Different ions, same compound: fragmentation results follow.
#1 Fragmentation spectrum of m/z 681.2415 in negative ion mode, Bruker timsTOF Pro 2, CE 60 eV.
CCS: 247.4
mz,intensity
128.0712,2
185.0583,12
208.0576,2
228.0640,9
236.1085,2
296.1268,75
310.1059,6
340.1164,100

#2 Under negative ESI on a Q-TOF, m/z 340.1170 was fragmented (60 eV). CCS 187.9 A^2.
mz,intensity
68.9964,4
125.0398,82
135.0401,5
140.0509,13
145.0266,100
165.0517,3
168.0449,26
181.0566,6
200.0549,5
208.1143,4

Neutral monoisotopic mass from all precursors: 341.1244 from 681.2415 as [2M-H]-; 341.1243 from 340.1170 as [M-H]-.
Formula: C17H18F3NO3
Fragments: from the [M-H]- precursor, 165.0517 C10H7F2-, 145.0266 C7H4F3-, 140.0509 C10H6N-, 125.0398 C10H5-, 68.9964 CF3-
Name: 3-methyl-1-{2-[2-(trifluoromethyl)phenyl]cyclopropanecarbonyl}pyrrolidine-3-carboxylic acid
Smiles: CC1(C(=O)O)CCN(C(=O)C2CC2c2ccccc2C(F)(F)F)C1
